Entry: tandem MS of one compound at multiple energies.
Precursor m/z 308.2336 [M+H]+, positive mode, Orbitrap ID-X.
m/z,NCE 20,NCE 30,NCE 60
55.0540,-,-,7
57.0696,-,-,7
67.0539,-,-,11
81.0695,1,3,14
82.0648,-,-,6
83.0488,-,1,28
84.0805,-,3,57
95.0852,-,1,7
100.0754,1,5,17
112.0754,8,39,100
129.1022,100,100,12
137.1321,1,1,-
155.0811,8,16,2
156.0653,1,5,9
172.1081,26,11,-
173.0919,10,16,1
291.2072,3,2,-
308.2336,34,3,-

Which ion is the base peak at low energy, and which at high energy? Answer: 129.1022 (C6H13N2O+) and 112.0754 (C6H10NO+), respectively.
Formula: C17H29N3O2
Smiles: CC1CN(C(=O)NC2CCC3CCCCC3C2)CC1C(N)=O
